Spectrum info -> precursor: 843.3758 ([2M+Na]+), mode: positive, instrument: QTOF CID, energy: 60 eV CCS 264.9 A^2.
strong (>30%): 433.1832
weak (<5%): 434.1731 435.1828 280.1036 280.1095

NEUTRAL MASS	410.1930
FORMULA	C20H25F3N4O2
PRECURSOR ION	C40H50F6N8NaO4+
SMILES	c1(NC(=O)CCN2CCCC(C(F)(F)F)C2)c(C)n(C)n(-c2ccccc2)c1=O
